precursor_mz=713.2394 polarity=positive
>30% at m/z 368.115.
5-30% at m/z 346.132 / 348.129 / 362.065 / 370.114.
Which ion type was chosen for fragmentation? [2M+Na]+
Determine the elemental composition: C18H20ClN3O2
MS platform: Bruker timsTOF Pro 2
Energy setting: 20 eV
CCS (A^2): 254.9
